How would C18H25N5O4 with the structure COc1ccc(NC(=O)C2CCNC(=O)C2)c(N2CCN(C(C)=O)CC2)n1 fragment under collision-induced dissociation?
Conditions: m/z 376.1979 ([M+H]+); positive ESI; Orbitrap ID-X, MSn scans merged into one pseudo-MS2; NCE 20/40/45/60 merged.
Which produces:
peaks <- data.frame(mass_to_charge = c(55.0542, 126.0549, 128.0705, 151.0740, 166.0975, 209.1397, 251.1502, 376.1975),
  height = c(30, 50, 45, 52, 57, 86, 40, 100))
